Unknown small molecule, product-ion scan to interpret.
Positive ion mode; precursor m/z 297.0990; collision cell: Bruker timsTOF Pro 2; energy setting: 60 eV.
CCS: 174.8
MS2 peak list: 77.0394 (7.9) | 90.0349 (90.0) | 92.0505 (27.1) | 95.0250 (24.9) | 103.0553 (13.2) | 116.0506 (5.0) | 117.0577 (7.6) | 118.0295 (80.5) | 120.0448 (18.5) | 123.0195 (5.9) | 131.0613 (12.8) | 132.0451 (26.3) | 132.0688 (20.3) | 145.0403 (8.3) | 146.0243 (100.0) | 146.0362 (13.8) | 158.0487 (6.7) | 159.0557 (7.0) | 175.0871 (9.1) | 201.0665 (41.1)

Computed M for [M+H]+: 297.0990 - 1.0073 = 296.0917
The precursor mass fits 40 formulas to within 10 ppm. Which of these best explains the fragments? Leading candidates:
C12H13FN4O4 -1.2 ppm, 100%
C15H12N4O3 +2.6 ppm, 100%
C13H17N2O4P -2.9 ppm, 100%
C10H13ClN8O +5.5 ppm, 100%
Coverage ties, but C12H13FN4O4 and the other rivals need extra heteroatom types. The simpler C15H12N4O3 is right (+2.6 ppm; RDBE 12).
Main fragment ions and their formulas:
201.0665 C11H9N2O2+, loss of C4H4N2O
118.0295 C7H4NO+, loss of C8H9N3O2
95.0250 C4H3N2O+, loss of C11H10N2O2
92.0505 C6H6N+, loss of C9H7N3O3
90.0349 C6H4N+, loss of C9H9N3O3
Annotation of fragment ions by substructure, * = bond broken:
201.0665 *C(=O)Nc1cccc(-c2ncc(C)o2)c1
118.0295 *C(=O)Nc1cccc(*)c1
95.0250 *c1ccc(=O)[nH]n1
92.0505 *Nc1cccc(*)c1
So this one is N-[3-(5-methyl-1,3-oxazol-2-yl)phenyl]-6-oxo-1,6-dihydropyridazine-3-carboxamide, C15H12N4O3, with SMILES Cc1cnc(-c2cccc(NC(=O)c3ccc(=O)[nH]n3)c2)o1.
Alternative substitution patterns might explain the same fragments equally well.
